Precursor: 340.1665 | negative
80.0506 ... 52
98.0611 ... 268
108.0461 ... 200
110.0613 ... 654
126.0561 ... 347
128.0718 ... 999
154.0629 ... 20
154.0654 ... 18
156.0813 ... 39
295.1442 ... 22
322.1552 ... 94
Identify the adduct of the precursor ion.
[M-H]-
Proposed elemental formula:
C19H23N3O3
Label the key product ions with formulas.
322.1552 C19H20N3O2-; 156.0813 C11H10N-; 128.0718 C6H10NO2-; 126.0561 C6H8NO2-; 110.0613 C6H8NO-; 108.0461 C6H6NO-; 98.0611 C5H8NO-; 80.0506 C5H6N-
Can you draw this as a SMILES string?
Cn1c(C(=O)NCC2(C(N)=O)CCOCC2)ccc1-c1ccccc1
Name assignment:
N-[(4-carbamoyloxan-4-yl)methyl]-1-methyl-5-phenyl-1H-pyrrole-2-carboxamide
Instrument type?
Bruker timsTOF Pro 2
Energy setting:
40 eV
Collision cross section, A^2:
190.1
